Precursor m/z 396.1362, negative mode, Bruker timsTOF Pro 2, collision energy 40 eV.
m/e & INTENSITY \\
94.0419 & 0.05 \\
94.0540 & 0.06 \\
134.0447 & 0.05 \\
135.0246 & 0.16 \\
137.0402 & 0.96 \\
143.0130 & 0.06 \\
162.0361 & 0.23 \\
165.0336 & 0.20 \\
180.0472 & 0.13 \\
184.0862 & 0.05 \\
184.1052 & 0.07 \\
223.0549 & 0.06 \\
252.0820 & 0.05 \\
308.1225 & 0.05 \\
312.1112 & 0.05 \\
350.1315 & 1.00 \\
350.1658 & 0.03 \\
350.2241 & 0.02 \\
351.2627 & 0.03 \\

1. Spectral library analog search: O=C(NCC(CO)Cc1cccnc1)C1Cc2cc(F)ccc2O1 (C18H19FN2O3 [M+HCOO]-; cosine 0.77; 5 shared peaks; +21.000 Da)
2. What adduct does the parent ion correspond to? [M+HCOO]-
3. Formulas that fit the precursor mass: C10H16F3N9O2 (+0.3 ppm), C20H18FN3O2 (-0.9 ppm), C18H23FNO3P (-5.6 ppm), C12H17N9O4 (-6.7 ppm), C15H24ClF2N3S (+9.2 ppm); 62 CHNOPSFCl formulas within 10 ppm
4. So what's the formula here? C20H18FN3O2
5. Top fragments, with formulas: 350.1315 C20H17FN3O2-, 312.1112 C20H14N3O-, 308.1225 C18H15FN3O-, 184.0862 C11H10N3-, 180.0472 C9H7FNO2-, 162.0361 C9H5FNO-, 143.0130 C9H3O2-, 94.0540 C5H6N2-
6. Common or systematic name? N-[(1-benzyl-1H-pyrazol-4-yl)methyl]-5-fluoro-2,3-dihydro-1-benzofuran-2-carboxamide
7. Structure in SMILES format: O=C(NCc1cnn(Cc2ccccc2)c1)C1Cc2cc(F)ccc2O1
